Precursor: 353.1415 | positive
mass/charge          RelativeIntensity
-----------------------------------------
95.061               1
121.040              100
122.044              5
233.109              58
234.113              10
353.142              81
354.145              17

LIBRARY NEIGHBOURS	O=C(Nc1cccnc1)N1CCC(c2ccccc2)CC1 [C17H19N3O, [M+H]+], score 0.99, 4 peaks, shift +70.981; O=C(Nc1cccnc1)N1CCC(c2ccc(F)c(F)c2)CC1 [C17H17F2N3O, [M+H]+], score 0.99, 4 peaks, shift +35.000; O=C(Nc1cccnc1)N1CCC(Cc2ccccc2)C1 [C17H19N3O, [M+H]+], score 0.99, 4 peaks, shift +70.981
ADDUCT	[M+H]+
FORMULA	C19H17FN4O2
FRAGMENTS	233.109 C13H14FN2O+
GROUPS	amide, benzene ring, pyridine, pyrazole, aryl fluoride
SMILES	O=C(Nc1ccncc1)C1CCOC1c1ccnn1-c1ccc(F)cc1
NAME	(2S,3S)-2-[1-(4-fluorophenyl)-1H-pyrazol-5-yl]-N-(pyridin-4-yl)oxolane-3-carboxamide
INSTRUMENT	Bruker timsTOF Pro 2
COLLISION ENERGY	20 eV
CCS	182.1
